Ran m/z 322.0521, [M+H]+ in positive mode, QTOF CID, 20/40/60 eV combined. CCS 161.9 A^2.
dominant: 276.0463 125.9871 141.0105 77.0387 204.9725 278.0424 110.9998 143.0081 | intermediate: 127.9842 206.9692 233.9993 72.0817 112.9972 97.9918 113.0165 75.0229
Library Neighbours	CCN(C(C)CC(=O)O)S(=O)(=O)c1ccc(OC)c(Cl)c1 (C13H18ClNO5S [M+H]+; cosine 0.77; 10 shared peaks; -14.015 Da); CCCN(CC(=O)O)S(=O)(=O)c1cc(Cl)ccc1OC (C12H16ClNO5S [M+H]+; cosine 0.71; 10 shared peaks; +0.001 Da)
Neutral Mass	321.0438
Formula	C12H16ClNO5S
Neutral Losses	CH2O2 (formic acid (or H2O + CO)) to 276.0463
Diagnostic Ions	77.0387 = phenyl
Smiles	C(C(=O)O)N(CCC)S(=O)(=O)c1cc(OC)ccc1Cl
